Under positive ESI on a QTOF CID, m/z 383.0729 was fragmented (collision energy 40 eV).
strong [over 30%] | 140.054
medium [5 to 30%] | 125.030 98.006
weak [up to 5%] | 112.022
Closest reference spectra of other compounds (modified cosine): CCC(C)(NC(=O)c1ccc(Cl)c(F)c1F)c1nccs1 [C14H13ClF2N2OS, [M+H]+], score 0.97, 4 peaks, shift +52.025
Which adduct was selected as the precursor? [M+H]+
Possible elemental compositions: C16H18N2O5S2 (-0.2 ppm), C14H15N4O7P (-5.8 ppm), C10H18Cl2F2N4O5 (+8.9 ppm), C21H11N4O2P (+9.6 ppm); 196 CHNOPSFCl formulas within 10 ppm
Which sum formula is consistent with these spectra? C16H18N2O5S2
What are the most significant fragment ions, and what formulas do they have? 140.054 C7H10NS+, 125.030 C6H7NS+
In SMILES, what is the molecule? N(C(C)(CC)c1nccs1)S(=O)(=O)c1ccc2c(c1)CC(C(=O)O)O2
